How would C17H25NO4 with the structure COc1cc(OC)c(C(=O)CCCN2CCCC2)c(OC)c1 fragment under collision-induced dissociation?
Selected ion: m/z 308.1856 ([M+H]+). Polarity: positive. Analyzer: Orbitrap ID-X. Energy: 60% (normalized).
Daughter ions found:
moderate (5-30%): 180.0419 [C9H8O4+] 181.0860 [C10H13O3+] 70.0651 [C4H8N+] 69.0335 [C4H5O+] 152.0469 [C8H8O3+] 191.0704 [C11H11O3+] 121.0649 [C8H9O+]. major (30-100%): 195.0653 [C10H11O4+].
